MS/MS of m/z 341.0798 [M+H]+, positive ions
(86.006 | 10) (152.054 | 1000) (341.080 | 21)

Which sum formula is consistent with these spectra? C15H17FN2O2S2. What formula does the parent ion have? C15H18FN2O2S2+. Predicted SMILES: Cc1cc(F)cc(S(=O)(=O)NC2(c3nccs3)CCCC2)c1. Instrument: Bruker timsTOF Pro 2. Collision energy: 20 eV. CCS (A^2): 172.7.
